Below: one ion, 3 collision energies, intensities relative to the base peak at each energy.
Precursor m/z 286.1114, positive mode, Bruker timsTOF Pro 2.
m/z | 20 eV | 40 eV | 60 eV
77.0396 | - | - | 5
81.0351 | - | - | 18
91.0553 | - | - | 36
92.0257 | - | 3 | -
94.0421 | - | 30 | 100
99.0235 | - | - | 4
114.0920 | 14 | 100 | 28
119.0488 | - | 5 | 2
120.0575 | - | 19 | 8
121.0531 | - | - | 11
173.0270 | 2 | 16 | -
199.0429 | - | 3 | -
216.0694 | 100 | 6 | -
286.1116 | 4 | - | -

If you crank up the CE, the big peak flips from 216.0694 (C9H14NO3S+) to 94.0421 (C6H6O+).
{"adduct": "[M+H]+", "formula": "C13H19NO4S", "smiles": "CCCC(=O)NCCOc1ccc(S(C)(=O)=O)cc1"}
